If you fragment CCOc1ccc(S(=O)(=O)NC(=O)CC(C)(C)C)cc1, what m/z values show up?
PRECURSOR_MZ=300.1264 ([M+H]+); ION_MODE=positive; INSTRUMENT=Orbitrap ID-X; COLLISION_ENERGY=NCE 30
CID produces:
m/z 57.0696 , 10; 71.0852 , 4; 91.0539 , 3; 99.0802 , 4; 109.0281 , 7; 111.0438 , 2; 137.0595 , 19; 139.0751 , 13; 184.0428 , 2; 185.0267 , 100; 202.0533 , 4.
